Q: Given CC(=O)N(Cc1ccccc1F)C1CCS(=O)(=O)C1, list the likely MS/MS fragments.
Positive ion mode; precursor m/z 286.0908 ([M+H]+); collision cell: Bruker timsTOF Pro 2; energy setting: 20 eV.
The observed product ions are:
286.0921 27
244.0812 999
109.0457 568
Collision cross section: 156.7
